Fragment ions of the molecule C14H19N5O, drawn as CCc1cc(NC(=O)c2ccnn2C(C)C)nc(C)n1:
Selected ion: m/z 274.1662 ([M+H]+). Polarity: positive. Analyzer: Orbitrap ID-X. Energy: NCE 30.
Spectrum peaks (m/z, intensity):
+++ [> 30 %]: 274.1663 [C14H20N5O+], 232.1195 [C11H14N5O+], 139.0866 [C7H11N2O+], 137.0710 [C7H9N2O+]
++ [5–30 %]: 164.0819 [C8H10N3O+], 95.0239 [C4H3N2O+]
